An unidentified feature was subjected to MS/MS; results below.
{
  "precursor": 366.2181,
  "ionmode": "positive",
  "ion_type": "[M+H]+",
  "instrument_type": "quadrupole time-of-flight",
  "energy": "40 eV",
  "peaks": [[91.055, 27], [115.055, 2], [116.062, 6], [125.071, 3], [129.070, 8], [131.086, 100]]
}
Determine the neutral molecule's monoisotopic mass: 365.2103. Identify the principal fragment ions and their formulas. 131.086 C10H11+, 129.070 C10H9+, 91.055 C7H7+. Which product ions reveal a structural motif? 91.055 = benzyl/tropylium. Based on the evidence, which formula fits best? C22H27N3O2. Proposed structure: CC(=O)NCc1cc(OC2CCN(CC(C)=Cc3ccccc3)C2)ccn1.
